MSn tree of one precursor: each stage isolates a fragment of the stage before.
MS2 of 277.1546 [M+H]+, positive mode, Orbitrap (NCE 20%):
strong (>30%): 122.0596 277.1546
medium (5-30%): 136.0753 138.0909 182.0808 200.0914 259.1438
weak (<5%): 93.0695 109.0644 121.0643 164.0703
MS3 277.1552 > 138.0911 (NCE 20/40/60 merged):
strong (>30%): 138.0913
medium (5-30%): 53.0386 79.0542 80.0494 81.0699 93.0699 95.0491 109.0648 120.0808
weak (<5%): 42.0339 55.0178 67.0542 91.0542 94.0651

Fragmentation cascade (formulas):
C15H21N2O3+ -(C7H9NO2)-> C8H12NO+
Formula	C15H20N2O3
Smiles	Cc1cc(C(=O)N2CCC3(CC2)CC3C(=O)O)c(C)[nH]1
